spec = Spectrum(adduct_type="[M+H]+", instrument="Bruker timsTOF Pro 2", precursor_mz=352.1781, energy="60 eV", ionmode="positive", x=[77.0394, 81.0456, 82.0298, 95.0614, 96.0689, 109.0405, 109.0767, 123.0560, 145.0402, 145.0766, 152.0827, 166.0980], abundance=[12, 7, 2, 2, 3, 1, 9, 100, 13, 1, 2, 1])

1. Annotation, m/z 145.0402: C8H5N2O+
2. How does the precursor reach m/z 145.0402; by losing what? C11H17N3O
3. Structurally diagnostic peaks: 77.0394 = phenyl
4. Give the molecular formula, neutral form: C19H21N5O2
5. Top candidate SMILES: Cc1cc(C(=O)N2CCC(c3nc(-c4ccccc4)no3)CC2)n(C)n1
